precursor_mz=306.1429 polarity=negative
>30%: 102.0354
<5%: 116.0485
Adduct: [M-H]-
Neutral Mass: 307.1496
Candidate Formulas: C11H25N5OS2 (+0.4 ppm), C16H19F2N3O (+1.8 ppm), C13H20F3N3O2 (-1.9 ppm), C13H26ClN3OS (+5.4 ppm), C13H23F2N3OS (-9.2 ppm); 21 CHNOPSFCl formulas within 10 ppm
Formula: C16H19F2N3O
Smiles: CN(Cc1ccc(C#N)cc1)C(=O)NC1CCC(F)(F)CC1
Name: 3-[(4-cyanophenyl)methyl]-1-(4,4-difluorocyclohexyl)-3-methylurea
Instrument: Bruker timsTOF Pro 2
Collision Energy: 60 eV
Ccs: 174.5
